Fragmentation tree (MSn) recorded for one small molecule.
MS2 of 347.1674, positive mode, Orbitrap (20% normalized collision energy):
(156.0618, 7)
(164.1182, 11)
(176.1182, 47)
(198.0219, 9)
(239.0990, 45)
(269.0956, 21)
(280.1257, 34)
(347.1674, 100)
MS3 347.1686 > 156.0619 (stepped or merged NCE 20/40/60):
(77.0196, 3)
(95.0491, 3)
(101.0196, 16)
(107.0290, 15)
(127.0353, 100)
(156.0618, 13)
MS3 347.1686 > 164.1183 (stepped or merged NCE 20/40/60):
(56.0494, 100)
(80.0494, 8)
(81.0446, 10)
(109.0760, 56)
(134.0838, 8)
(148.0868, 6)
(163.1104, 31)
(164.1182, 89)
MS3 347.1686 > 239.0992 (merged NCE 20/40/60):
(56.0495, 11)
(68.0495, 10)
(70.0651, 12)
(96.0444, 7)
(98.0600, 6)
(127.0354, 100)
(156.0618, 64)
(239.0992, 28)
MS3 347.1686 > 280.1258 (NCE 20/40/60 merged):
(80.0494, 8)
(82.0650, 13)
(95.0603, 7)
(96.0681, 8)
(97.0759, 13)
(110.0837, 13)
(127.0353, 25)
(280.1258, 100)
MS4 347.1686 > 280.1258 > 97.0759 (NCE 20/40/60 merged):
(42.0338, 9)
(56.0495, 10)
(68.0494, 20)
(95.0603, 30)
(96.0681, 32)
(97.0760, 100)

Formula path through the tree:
C18H21F2N4O+ -(C10H13N3O)-> C8H8F2N+
C18H21F2N4O+ -(C9H7F2NO)-> C9H14N3+
C18H21F2N4O+ -(C6H8N2)-> C12H13F2N2O+
Question: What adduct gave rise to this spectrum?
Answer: [M+H]+
Question: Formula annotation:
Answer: C18H20F2N4O
Question: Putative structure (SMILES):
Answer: O=C(CN1CCn2nc(C3CC3)cc2C1)NCc1cc(F)cc(F)c1
